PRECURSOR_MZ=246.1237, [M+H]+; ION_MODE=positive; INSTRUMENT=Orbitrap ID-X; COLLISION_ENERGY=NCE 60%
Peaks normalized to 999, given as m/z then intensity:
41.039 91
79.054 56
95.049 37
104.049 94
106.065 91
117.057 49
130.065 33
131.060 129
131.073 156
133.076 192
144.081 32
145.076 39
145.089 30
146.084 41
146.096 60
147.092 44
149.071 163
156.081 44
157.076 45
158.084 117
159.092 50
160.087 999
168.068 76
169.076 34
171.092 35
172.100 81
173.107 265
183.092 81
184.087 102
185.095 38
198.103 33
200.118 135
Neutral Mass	245.1164
Precursor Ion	C13H16N3O2+
Fragments	200.118 C12H14N3+; 160.087 C9H10N3+; 131.060 C8H7N2+
Neutral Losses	CH2O2 (formic acid (or H2O + CO)) to 200.118
Formula	C13H15N3O2
Rdbe	8
Groups	carboxylic acid, pyridine, pyrazole
Smiles	Cc1cc(C)c2c(C3CC3)nn(CC(=O)O)c2n1
